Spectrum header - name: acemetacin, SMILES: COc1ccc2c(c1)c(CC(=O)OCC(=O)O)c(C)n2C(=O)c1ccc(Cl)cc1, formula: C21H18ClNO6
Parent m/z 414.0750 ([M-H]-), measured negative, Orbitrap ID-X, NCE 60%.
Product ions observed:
44.998 | 28% = CHO2-; 75.008 | 100% = C2H3O3-;
158.060 | 5%; 161.047 | 4%;
282.032 | 6% = C16H9ClNO2-
